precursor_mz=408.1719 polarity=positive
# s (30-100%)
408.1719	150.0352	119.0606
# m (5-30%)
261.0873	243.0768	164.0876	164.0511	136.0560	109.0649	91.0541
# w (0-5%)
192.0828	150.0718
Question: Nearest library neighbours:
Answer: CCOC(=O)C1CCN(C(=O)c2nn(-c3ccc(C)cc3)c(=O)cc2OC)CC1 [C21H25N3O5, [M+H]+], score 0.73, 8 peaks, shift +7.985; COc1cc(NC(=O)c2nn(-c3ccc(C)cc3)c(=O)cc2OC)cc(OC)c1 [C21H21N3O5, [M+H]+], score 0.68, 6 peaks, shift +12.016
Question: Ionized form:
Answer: [M+H]+
Question: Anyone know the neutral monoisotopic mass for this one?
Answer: 407.1645
Question: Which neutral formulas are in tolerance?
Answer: C23H22FN3O3 (+0.3 ppm), C16H30N3O5PS (+0.6 ppm), C15H32ClFNO6P (+1.6 ppm); 66 CHNOPSFCl formulas within 5 ppm
Question: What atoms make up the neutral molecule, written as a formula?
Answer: C23H22FN3O3
Question: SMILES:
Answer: COc1cc(=O)n(-c2ccccc2C)nc1C(=O)N1c2ccc(F)cc2CCC1C
Question: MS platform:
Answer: Orbitrap ID-X
Question: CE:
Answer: NCE 20/45/60 merged
